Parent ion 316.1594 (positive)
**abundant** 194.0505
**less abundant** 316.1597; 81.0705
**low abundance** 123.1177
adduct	[M+H]+
candidate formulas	C17H27Cl2N (+0.2 ppm), C16H21N5S (+1.1 ppm), C10H23F2N5O2S (-6.1 ppm), C12H27ClFN3OS (-8.3 ppm), C9H26N5O3PS (+8.7 ppm); 31 CHNOPSFCl formulas within 10 ppm
formula	C16H21N5S
precursor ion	C16H22N5S+
rdbe	9
smiles	Cn1c(SCC2CCC=CCCC2)nnc1-c1cnccn1
name	2-(5-{[(cyclooct-4-en-1-yl)methyl]sulfanyl}-4-methyl-4H-1,2,4-triazol-3-yl)pyrazine
instrument	Bruker timsTOF Pro 2
collision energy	20 eV
ccs	179.6
